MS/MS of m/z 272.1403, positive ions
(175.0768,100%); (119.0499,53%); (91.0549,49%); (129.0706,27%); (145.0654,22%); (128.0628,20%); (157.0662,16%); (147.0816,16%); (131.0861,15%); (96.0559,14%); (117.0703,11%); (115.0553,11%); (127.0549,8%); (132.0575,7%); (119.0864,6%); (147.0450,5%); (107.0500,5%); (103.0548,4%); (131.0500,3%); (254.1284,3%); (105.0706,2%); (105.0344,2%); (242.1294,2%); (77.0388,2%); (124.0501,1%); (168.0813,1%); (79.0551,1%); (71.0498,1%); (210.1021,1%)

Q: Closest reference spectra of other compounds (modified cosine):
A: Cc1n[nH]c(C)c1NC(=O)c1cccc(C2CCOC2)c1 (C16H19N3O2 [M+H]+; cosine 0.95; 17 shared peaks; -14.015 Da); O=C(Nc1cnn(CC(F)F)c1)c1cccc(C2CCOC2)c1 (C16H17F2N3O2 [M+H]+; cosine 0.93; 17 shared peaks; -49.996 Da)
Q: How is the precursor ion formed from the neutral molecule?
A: [M+H]+
Q: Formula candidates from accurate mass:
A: C7H19ClFN7O (+2.4 ppm), C13H22NO3P (-2.6 ppm), C15H17N3O2 (+3.5 ppm), C7H22ClN7S (-5.8 ppm), C10H18ClN7 (+6.6 ppm); 19 CHNOPSFCl formulas within 10 ppm
Q: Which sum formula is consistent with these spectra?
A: C15H17N3O2
Q: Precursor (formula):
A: C15H18N3O2+
Q: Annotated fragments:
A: 175.0768 C11H11O2+; 145.0654 C10H9O+; 129.0706 C10H9+; 119.0499 C8H7O+; 91.0549 C7H7+
Q: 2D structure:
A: Cn1cc(NC(=O)c2cccc(C3CCOC3)c2)cn1
Q: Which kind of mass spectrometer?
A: Bruker timsTOF Pro 2
Q: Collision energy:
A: 40 eV
